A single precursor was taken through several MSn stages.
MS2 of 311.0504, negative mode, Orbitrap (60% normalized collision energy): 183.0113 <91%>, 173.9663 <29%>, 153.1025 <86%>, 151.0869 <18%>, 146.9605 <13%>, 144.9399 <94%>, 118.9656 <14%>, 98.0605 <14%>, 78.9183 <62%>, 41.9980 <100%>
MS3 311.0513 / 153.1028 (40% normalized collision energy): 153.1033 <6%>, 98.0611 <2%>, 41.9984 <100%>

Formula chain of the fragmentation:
C12H16BrN4O-, minus C4H3BrN2 gives C8H13N2O-
ADDUCT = [M-H]-
FORMULA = C12H17BrN4O
SMILES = NC1CC2CC(C(=O)NCc3[nH]ncc3Br)CC12
